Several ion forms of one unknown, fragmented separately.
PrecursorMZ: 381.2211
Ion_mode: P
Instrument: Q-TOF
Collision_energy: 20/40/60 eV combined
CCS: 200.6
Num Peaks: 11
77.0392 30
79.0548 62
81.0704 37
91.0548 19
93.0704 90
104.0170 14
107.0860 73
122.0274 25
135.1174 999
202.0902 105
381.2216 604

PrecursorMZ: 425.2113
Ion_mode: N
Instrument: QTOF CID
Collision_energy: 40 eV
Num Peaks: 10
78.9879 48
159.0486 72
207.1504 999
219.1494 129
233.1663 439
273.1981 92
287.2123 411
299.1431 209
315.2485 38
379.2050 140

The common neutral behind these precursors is 380.2138 from 381.2211 as [M+H]+, 380.2131 from 425.2113 as [M+HCOO]-.
FORMULA	C20H32N2O3S
FRAGMENTS	from the [M+HCOO]- precursor, 379.2050 C20H31N2O3S-; 299.1431 C14H23N2O3S-; 287.2123 C18H27N2O-; 233.1663 C14H21N2O-; 207.1504 C12H19N2O-
SMILES	C(=O)(CN1CCS(=O)(=O)CC1C1CCC1)NC1C2CC3CC(C2)CC1C3
